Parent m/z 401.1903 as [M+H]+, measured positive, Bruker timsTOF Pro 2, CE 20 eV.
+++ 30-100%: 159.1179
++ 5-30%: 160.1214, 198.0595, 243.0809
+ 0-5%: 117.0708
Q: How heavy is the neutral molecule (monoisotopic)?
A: 400.1821
Q: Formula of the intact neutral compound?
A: C22H28N2O3S
Q: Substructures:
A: amide; sulfone; aniline nitrogen; benzene ring
Q: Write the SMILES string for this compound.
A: Cc1ccc(S(C)(=O)=O)cc1NCC(=O)NC(C)c1ccc2c(c1)CCCC2
Q: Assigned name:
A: 2-[(5-methanesulfonyl-2-methylphenyl)amino]-N-[1-(5,6,7,8-tetrahydronaphthalen-2-yl)ethyl]acetamide
